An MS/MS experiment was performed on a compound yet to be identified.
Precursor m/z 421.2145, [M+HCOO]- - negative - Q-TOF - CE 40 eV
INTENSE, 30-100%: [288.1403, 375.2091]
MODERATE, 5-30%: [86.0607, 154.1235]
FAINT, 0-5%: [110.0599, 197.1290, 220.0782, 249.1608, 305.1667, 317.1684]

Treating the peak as [M+HCOO]- leaves a neutral of 421.2145 - 44.9982 = 376.2163 Da.
Formula: C21H29FN2O3, +0.2 ppm, RDBE 8 (one of 43 candidates at 10 ppm).
With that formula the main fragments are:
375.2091 C21H28FN2O3-, loss of formic acid from the adduct (CH2O2)
305.1667 C17H22FN2O2-, loss of C5H8O3
288.1403 C17H19FNO2-, loss of C5H11NO3
249.1608 C14H21N2O2-, loss of C8H9FO3
220.0782 C12H11FNO2-, loss of C10H19NO3
154.1235 C9H16NO-, loss of C13H14FNO4
86.0607 C4H8NO-, loss of C18H22FNO4
Substructure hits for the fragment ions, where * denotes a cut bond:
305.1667 *N1CCC(C(=O)NC2(c3ccc(F)cc3)CCOCC2)CC1
288.1403 *CCC(CC*)C(=O)NC1(c2ccc(F)cc2)CCOCC1
220.0782 *C(=O)NC1(c2ccc(F)cc2)CCOCC1
154.1235 *C1CCN(C(=O)C(C)C)CC1
We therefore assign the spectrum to CC(C)C(=O)N1CCC(C(=O)NC2(c3ccc(F)cc3)CCOCC2)CC1, a compound of formula C21H29FN2O3.
